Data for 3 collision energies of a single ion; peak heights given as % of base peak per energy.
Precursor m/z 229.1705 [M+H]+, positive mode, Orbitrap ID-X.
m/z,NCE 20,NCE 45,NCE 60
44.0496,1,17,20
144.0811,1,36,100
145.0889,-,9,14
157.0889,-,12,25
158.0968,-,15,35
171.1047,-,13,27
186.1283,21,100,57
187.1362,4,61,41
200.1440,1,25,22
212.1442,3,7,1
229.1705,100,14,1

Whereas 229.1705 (C15H21N2+) is the most intense fragment under gentle conditions, 144.0811 (C10H10N+) prevails under harsh ones.
1. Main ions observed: 200.1440 C14H18N+, 187.1362 C13H17N+, 186.1283 C13H16N+, 171.1047 C12H13N+, 158.0968 C11H12N+, 157.0889 C11H11N+, 145.0889 C10H11N+, 144.0811 C10H10N+
2. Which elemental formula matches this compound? C15H20N2
3. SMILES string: c1cc2c3c(c1)C1CCCC1CN3CCNC2
4. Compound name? Vabicaserin
